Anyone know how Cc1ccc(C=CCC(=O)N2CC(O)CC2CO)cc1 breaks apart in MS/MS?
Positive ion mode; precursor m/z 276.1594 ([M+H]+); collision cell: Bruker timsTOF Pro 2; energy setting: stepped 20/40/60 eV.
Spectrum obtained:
mass/charge;Relative intensity;ion
276.160;1.00;C16H22NO3+
118.087;0.74;C5H12NO2+
131.086;0.57;C10H11+
91.055;0.34;C7H7+
116.064;0.29;C9H8+
100.076;0.22;C5H10NO+
115.055;0.15;C9H7+
82.066;0.13;C5H8N+
129.071;0.10;C10H9+
105.071;0.04;C8H9+
258.149;0.04;C16H20NO2+
128.063;0.03;C10H8+
158.075;0.03;C11H10O+
80.050;0.03;C5H6N+
159.081;0.02;C11H11O+
Collision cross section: 166.5
